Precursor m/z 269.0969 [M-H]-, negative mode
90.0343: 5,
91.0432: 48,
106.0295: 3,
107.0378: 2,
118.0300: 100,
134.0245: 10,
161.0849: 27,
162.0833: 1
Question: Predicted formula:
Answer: C12H18N2O3S
Question: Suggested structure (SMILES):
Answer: CCCC(=O)Nc1ccc(S(=O)(=O)N(C)C)cc1
Question: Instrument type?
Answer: Bruker timsTOF Pro 2
Question: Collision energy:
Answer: 60 eV
Question: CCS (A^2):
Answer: 164.6
